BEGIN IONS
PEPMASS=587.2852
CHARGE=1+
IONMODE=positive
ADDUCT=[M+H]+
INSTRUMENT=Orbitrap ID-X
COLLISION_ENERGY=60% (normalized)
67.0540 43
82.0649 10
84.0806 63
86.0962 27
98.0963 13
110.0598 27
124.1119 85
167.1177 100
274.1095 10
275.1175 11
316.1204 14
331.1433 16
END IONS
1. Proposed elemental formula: C33H38N4O6
2. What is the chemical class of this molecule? Camptothecins
3. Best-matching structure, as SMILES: CCc1c2c(nc3ccc(OC(=O)N4CCC(N5CCCCC5)CC4)cc13)-c1cc3c(c(=O)n1C2)COC(=O)C3(O)CC
4. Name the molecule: irinotecan
5. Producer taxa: Taiwanofungus camphoratus, Glycyrrhiza glabra
